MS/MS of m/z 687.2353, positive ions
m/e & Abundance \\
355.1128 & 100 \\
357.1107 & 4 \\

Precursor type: [2M+Na]+. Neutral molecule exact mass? 332.1228. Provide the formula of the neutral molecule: C14H24N2O3S2. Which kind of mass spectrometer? Bruker timsTOF Pro 2. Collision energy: stepped 20/40/60 eV. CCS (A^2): 253.5.
